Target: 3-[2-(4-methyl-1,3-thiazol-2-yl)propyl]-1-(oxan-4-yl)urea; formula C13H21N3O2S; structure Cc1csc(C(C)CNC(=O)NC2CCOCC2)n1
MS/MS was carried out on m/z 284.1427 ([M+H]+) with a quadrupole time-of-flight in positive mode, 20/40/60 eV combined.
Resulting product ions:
284.1435 = 0.05 = C13H22N3O2S+
183.0602 = 1.00 = C8H11N2OS+
157.0804 = 0.11 = C7H13N2S+
140.0540 = 0.40 = C7H10NS+
128.0539 = 0.19 = C6H10NS+
127.0459 = 0.08 = C6H9NS+
126.0381 = 0.08 = C6H8NS+
113.0302 = 0.06 = C5H7NS+
112.0222 = 0.05 = C5H6NS+
Collision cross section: 168.6
